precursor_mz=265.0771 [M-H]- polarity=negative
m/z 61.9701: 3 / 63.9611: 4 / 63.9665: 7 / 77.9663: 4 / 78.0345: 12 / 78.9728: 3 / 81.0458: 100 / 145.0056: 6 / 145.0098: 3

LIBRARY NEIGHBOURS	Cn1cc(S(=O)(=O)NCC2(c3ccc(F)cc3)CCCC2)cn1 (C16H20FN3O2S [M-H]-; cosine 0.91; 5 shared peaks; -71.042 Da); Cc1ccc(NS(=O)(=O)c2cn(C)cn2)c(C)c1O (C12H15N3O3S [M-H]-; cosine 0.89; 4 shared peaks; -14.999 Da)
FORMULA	C11H14N4O2S
NAME	1-methyl-N-[1-(pyridin-3-yl)ethyl]-1H-pyrazole-4-sulfonamide
SMILES	CC(NS(=O)(=O)c1cnn(C)c1)c1cccnc1
INSTRUMENT	Bruker timsTOF Pro 2
COLLISION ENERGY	60 eV
CCS	158.6
